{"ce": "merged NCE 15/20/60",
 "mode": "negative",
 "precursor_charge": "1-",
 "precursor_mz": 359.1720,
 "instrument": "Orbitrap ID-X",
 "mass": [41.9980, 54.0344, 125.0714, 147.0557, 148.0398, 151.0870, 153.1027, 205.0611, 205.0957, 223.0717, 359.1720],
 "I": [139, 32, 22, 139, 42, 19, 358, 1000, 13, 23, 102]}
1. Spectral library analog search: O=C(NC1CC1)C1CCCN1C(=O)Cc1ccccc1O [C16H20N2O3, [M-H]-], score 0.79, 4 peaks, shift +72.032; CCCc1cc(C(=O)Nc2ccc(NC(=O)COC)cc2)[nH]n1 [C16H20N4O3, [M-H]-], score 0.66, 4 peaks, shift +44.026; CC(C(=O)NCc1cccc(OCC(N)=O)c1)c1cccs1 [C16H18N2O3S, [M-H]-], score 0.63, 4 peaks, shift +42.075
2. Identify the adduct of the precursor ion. [M-H]-
3. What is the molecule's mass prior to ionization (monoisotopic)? 360.1798
4. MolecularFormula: C18H24N4O4
5. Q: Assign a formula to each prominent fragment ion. 205.0611 C10H9N2O3-; 153.1027 C8H13N2O-; 148.0398 C8H6NO2-; 147.0557 C8H7N2O-; 54.0344 C3H4N-; 41.9980 CNO-
6. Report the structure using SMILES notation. C(=O)(NC1CC1)C1CCCN1C(=O)NCc1cccc(OCC(N)=O)c1
